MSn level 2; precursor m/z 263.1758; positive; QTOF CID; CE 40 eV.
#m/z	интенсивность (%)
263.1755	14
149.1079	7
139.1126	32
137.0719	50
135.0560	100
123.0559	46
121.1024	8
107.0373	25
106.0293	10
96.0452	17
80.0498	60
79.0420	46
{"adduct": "[M+H]+", "formula": "C15H22N2O2", "groups": "amide, pyridine", "smiles": "CC(C)(C)C1OCCC1CNC(=O)c1ccncc1"}
